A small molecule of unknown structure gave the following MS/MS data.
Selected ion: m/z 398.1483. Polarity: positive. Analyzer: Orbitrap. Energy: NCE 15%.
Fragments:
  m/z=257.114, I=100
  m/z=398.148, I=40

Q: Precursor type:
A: [M+H]+
Q: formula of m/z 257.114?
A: C12H13N6O+
Q: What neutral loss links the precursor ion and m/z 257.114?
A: C7H8ClN
Q: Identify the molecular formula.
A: C19H20ClN7O
Q: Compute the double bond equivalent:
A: 13
Q: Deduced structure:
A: Cc1ccc(NC(=O)C2CCCN(c3ccc(-n4cncn4)nn3)C2)c(Cl)c1
